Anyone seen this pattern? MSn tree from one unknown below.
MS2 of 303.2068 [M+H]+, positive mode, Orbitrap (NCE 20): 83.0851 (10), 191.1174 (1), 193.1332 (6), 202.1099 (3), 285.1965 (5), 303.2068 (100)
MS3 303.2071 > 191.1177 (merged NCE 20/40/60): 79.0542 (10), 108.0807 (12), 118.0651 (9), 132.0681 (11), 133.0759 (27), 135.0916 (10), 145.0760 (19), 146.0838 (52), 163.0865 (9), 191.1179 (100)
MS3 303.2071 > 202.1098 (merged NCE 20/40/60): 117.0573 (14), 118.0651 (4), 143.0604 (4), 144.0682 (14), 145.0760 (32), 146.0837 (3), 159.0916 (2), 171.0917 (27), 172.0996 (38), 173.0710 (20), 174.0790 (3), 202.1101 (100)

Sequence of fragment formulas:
C18H27N2O2+ -(C7H12O)-> C11H15N2O+
C18H27N2O2+ -(C6H13O)-> C12H14N2O+
Formula	C18H26N2O2
Smiles	Cc1ccc(N2CCOCC2)c(NC(=O)C2CCCCC2)c1
